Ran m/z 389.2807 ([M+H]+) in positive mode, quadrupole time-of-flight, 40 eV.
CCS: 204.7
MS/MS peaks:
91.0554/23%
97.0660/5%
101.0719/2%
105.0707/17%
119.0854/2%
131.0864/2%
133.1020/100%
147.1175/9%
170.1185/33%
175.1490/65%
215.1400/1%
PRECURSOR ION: C23H37N2O3+
FRAGMENTS: 175.1490 C13H19+; 170.1185 C9H16NO2+; 133.1020 C10H13+
FORMULA: C23H36N2O3
GROUPS: amide, tertiary amine, benzene ring, morpholine
NAME: 2-{1,9-dioxa-4-azaspiro[5.5]undecan-4-yl}-N-{2-methyl-1-[4-(propan-2-yl)phenyl]propyl}acetamide
SMILES: CC(C)c1ccc(C(NC(=O)CN2CCOC3(CCOCC3)C2)C(C)C)cc1
